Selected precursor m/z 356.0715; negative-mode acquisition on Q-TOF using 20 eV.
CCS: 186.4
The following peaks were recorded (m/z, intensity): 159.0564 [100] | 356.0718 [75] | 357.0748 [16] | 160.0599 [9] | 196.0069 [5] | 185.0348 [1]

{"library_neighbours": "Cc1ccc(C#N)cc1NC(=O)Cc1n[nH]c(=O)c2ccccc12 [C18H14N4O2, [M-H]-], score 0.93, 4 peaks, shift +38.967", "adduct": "[M-H]-", "formula": "C17H15N3O4S", "groups": "amide; sulfone; benzene ring", "smiles": "CS(=O)(=O)c1ccc(NC(=O)Cc2n[nH]c(=O)c3ccccc23)cc1"}
